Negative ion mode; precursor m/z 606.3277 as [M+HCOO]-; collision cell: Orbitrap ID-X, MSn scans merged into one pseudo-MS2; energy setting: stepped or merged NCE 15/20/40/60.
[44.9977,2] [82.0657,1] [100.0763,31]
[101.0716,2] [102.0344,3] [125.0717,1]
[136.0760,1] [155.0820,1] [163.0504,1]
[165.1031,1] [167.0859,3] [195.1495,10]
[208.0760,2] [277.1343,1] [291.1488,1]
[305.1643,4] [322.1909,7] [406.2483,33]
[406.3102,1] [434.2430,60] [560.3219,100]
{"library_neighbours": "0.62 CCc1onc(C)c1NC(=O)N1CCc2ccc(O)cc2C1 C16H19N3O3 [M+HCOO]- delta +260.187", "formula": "C32H43N5O4", "neutral_losses": "CH2O2 (formic acid from the adduct) to 560.3219", "class": "Carboxylic acids and derivatives / Amino acids, peptides, and analogues", "smiles": "CNC(C)C(=O)NC1CN(C(=O)CC(C)C)CCC2CCC(C(=O)NC(c3ccccc3)c3ccccc3)N2C1=O"}
